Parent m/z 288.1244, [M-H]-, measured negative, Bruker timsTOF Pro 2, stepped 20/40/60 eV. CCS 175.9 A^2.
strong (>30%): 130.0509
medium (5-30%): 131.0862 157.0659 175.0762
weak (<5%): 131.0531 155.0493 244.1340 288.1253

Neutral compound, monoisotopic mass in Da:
289.1314
What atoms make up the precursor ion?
C16H18NO4-
Can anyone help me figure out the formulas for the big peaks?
175.0762 C11H11O2-; 157.0659 C11H9O-; 131.0862 C10H11-; 130.0509 C5H8NO3-
Annotate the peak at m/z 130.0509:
C5H8NO3-
Product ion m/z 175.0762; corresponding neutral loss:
C5H7NO2
Predicted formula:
C16H19NO4
Anyone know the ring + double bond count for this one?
8
Substructure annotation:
carboxylic acid, amide, benzene ring, morpholine
Structural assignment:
O=C(O)C1COCCN1C(=O)Cc1ccc2c(c1)CCC2
